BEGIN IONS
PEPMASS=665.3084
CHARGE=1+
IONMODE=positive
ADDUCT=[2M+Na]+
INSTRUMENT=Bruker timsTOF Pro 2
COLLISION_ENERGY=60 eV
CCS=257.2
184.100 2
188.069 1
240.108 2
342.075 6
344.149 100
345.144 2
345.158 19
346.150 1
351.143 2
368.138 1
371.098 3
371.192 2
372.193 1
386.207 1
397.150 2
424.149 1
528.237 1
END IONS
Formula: C18H19N5O
Smiles: Cc1cnn(CC2CCCN2C(=O)c2cnc3ccccc3n2)c1
Name: 2-{2-[(4-methyl-1H-pyrazol-1-yl)methyl]pyrrolidine-1-carbonyl}quinoxaline
